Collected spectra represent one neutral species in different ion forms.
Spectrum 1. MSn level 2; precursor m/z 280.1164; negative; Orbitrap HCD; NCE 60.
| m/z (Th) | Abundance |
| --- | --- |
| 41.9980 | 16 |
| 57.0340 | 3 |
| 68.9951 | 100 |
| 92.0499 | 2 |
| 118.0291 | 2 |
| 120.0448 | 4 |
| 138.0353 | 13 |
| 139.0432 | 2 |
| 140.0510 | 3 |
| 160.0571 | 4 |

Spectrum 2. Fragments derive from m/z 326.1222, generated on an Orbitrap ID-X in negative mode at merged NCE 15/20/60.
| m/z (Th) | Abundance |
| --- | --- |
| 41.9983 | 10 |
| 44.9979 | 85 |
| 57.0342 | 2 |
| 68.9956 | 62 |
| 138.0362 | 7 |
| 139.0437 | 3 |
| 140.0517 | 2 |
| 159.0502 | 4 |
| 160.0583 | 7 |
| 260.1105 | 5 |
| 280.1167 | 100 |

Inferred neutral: 281.1237 from 280.1164 as [M-H]-, 281.1240 from 326.1222 as [M+HCOO]-
{"formula": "C12H18F3NO3", "fragments": "from the [M-H]- precursor, 120.0448 C7H6NO-; 68.9951 CF3-; 57.0340 C3H5O-; 41.9980 CNO-", "smiles": "O=C(OC(C)(C)C)N1CCC(C(=O)C(F)(F)F)CC1"}
